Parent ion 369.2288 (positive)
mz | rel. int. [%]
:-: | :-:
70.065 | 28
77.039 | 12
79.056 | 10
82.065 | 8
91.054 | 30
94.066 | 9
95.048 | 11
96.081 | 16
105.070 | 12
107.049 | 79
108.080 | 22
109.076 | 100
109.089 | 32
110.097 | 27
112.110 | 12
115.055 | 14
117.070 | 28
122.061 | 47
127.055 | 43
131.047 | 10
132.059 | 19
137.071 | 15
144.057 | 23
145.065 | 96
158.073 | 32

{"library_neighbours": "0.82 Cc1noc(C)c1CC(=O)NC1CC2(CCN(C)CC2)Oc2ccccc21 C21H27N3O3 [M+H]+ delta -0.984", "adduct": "[M+H]+", "candidate_formulas": "C21H28N4O2 (+0.8 ppm), C11H26F2N10O2 (+1.9 ppm), C17H36O6S (-4.7 ppm); 39 CHNOPSFCl formulas within 10 ppm", "formula": "C21H28N4O2", "fragments": "145.065 C10H9O+; 127.055 C10H7+; 122.061 C7H8NO+; 109.076 C6H9N2+; 107.049 C7H7O+", "diagnostic_ions": "91.054 = benzyl/tropylium", "smiles": "Cc1nn(C)cc1CC(=O)NC1CC2(CCN(C)CC2)Oc2ccccc21", "name": "2-(1,3-dimethyl-1H-pyrazol-4-yl)-N-{1'-methyl-3,4-dihydrospiro[1-benzopyran-2,4'-piperidin]-4-yl}acetamide", "instrument": "Bruker timsTOF Pro 2", "collision_energy": "60 eV", "ccs": "187.0"}
